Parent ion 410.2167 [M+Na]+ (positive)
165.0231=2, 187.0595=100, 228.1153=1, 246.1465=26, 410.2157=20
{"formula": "C20H29N5O3", "fragments": "246.1465 C13H21NNaO2+, 187.0595 C7H8N4NaO+", "smiles": "Cc1cccc(OCC(O)CN(C(=O)NCc2nnc3n2CCC3)C(C)C)c1", "instrument": "Bruker timsTOF Pro 2", "collision_energy": "20/40/60 eV combined", "ccs": "200.0"}
